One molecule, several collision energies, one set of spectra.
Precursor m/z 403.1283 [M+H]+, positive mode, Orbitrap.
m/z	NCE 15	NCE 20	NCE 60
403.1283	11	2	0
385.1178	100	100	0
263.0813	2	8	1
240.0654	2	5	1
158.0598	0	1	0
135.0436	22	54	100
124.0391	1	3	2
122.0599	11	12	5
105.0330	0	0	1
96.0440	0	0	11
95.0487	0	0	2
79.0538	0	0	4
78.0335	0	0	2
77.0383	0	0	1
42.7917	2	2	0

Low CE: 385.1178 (C23H17N2O4+) most intense. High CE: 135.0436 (C8H7O2+) most intense.
{"formula": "C23H18N2O5", "smiles": "O=C(CC1(O)C(=O)N(Cc2ccc3c(c2)OCO3)c2ccccc21)c1ccccn1"}
